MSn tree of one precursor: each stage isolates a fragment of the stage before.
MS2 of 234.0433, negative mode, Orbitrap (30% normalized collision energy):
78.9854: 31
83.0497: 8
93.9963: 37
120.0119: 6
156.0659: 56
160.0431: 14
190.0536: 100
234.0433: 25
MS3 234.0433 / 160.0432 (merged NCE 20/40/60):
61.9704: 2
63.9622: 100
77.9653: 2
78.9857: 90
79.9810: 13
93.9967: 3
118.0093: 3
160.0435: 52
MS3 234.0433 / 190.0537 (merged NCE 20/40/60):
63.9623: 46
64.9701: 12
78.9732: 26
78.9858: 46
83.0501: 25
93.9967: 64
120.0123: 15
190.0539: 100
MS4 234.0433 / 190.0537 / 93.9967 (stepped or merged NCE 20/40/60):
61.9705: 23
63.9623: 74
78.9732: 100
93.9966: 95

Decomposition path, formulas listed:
C8H12NO5S-, minus C2H2O3 gives C6H10NO2S-
C8H12NO5S-, minus CO2 gives C7H12NO3S-, minus C6H8O gives CH4NO2S-
{"adduct": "[M-H]-", "formula": "C8H13NO5S", "smiles": "CS(=O)(=O)N1CC2COCC2(C(=O)O)C1"}
